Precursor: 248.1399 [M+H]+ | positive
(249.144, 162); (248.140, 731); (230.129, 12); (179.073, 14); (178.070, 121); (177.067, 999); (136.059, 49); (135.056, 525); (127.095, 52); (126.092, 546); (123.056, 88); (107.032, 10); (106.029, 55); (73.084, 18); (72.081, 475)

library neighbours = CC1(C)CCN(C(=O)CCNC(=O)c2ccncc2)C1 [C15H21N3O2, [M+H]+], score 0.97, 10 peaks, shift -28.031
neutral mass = 247.1321
candidate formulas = C13H17N3O2 (+2.2 ppm), C10H18FN3O3 (-2.4 ppm), C11H22NO3P (-4.5 ppm), C12H22ClNO2 (-5.2 ppm), C8H17F4N3O (+7.5 ppm); 6 CHNOPSFCl formulas within 10 ppm
formula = C13H17N3O2
precursor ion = C13H18N3O2+
smiles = C(CC(=O)N1CCCC1)NC(=O)c1ccncc1
name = N-[3-oxo-3-(pyrrolidin-1-yl)propyl]pyridine-4-carboxamide
instrument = Bruker timsTOF Pro 2
collision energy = 20 eV
ccs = 166.4
